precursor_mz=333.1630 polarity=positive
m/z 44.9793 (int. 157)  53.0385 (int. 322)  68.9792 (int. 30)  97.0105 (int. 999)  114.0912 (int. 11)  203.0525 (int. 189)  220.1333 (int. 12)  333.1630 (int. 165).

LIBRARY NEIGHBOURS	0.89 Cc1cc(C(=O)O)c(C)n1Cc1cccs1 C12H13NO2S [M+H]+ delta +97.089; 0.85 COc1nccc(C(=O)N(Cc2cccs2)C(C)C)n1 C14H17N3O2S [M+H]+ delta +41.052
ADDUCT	[M+H]+
FORMULA	C18H24N2O2S
FRAGMENTS	203.0525 C12H11OS+; 97.0105 C5H5S+; 53.0385 C4H5+
RDBE	8
GROUPS	secondary amine, tertiary amine, benzene ring, morpholine, thiophene
SMILES	c1csc(COc2ccc(CNCCN3CCOCC3)cc2)c1
INSTRUMENT	Orbitrap ID-X, MSn scans merged into one pseudo-MS2
COLLISION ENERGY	NCE 15/20/30/40/60 merged
